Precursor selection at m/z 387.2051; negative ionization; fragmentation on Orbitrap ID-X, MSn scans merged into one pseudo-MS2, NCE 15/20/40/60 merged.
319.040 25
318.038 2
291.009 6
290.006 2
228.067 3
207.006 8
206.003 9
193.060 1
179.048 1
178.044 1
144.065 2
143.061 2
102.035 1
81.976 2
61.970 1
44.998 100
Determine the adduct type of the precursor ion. [M+HCOO]-
Empirical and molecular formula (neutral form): C19H26N4O2
Unsaturation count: 9
In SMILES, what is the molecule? CCCCOc1ccc(NC(=O)NCc2cc(C3CC3)n(C)n2)cc1
